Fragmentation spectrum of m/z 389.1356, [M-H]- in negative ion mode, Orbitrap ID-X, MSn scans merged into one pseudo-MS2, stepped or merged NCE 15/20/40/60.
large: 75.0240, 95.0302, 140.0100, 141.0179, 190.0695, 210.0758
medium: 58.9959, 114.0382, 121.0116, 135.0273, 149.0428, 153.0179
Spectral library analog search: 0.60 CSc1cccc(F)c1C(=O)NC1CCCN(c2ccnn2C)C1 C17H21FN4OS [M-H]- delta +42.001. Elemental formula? C20H23FN2O3S. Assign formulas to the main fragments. 210.0758 C11H13FNS-, 140.0100 C7H5FS-, 95.0302 C6H4F-. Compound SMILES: COc1ccc(NC(=O)N2CCSC(c3ccccc3F)CC2)cc1OC. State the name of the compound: N-(3,4-dimethoxyphenyl)-7-(2-fluorophenyl)-1,4-thiazepane-4-carboxamide.
